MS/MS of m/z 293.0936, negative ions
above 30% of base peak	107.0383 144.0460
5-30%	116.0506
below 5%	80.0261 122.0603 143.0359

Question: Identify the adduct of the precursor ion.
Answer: [M-H]-
Question: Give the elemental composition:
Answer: C17H14N2O3
Question: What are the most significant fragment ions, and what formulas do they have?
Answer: 144.0460 C9H6NO-, 116.0506 C8H6N-, 107.0383 C6H5NO-
Question: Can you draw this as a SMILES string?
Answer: COc1cccc(NC(=O)c2c[nH]c(=O)c3ccccc23)c1
Question: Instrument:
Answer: Bruker timsTOF Pro 2
Question: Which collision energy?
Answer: 60 eV
Question: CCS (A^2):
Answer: 173.0
